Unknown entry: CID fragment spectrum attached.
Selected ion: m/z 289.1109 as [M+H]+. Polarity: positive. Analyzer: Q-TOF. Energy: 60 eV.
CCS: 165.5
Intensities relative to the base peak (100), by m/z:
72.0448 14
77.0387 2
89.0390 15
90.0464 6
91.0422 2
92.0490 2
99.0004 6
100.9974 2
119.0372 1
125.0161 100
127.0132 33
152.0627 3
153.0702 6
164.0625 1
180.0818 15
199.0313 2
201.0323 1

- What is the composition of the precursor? C16H18ClN2O+
- Which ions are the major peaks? 180.0818 C13H10N+, 125.0161 C7H6Cl+, 90.0464 C7H6+, 89.0390 C7H5+, 72.0448 C3H6NO+
- Product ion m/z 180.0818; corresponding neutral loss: C3H8ClNO
- Give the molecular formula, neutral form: C16H17ClN2O
- Number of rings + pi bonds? 9
- Structure, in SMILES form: CN(C)C(=O)c1cccc(NCc2ccccc2Cl)c1
